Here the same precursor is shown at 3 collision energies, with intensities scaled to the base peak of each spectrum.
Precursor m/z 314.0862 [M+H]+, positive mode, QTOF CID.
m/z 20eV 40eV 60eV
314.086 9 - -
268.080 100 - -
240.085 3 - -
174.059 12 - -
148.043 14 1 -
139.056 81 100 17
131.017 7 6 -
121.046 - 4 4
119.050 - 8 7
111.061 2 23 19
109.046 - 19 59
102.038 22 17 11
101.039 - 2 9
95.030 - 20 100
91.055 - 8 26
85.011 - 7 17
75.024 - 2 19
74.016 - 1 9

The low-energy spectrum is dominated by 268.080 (C13H15FNO2S+), the high-energy spectrum by 95.030 (C6H4F+).
fragments: 268.080 C13H15FNO2S+, 148.043 C5H10NO2S+, 139.056 C8H8FO+, 111.061 C7H8F+, 109.046 C7H6F+, 102.038 C4H8NS+, 95.030 C6H4F+
formula: C14H16FNO4S
smiles: CC(Oc1cccc(F)c1)C(=O)NC1(C(=O)O)CCSC1
name: 3-[2-(3-fluorophenoxy)propanamido]thiolane-3-carboxylic acid
